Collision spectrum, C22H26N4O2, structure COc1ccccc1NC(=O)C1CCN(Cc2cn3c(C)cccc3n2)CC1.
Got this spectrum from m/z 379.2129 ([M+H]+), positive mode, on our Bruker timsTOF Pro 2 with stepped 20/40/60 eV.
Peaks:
[(92.0507, 3) "C6H6N+";(117.0467, 5) "C7H5N2+";(119.0614, 11) "C7H7N2+";(145.0773, 100) "C9H9N2+";(256.1454, 33) "C15H18N3O+";(268.1453, 2);(379.2136, 58) "C22H27N4O2+"]
